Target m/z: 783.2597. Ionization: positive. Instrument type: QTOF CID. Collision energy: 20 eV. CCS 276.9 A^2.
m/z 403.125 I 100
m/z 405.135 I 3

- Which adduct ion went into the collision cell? [2M+Na]+
- What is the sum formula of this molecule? C19H19F3N2O3
